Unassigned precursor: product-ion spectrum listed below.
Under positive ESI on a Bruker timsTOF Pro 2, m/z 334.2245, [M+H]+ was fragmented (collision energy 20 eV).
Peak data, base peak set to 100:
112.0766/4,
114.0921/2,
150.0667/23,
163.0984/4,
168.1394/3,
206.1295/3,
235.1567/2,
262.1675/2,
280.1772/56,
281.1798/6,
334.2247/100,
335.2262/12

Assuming [M+H]+, what neutral mass results? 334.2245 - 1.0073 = 333.2172 Da.
Note: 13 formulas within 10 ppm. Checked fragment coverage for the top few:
C17H27N5O2 +2.2 ppm, 85%
C12H28ClN9 +4.8 ppm, 74%
C15H26F3N5 +9.6 ppm, 78%
In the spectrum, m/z 112.0766 is attributed to C6H10NO+ from C17H27N5O2, which C15H26F3N5 cannot reproduce.
Scoring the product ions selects C17H27N5O2 (mass error +2.2 ppm, RDBE 7).
Explaining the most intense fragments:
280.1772 C13H22N5O2+, loss of C4H6
206.1295 C11H16N3O+, loss of C6H12N2O
168.1394 C10H18NO+, loss of C7H10N4O
163.0984 C8H11N4+, loss of C9H17NO2
150.0667 C7H8N3O+, loss of C10H20N2O
112.0766 C6H10NO+, loss of C11H18N4O
Bond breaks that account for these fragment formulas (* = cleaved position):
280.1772 *N(CC1CN(C)CCO1)C(=O)c1cnc(N(C)C)cn1
150.0667 *C(=O)c1cnc(N(C)C)cn1
112.0766 *CC1CN(C)CCO1
These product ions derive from CN1CCOC(CN(CC2CC2)C(=O)c2cnc(N(C)C)cn2)C1, molecular formula C17H27N5O2.
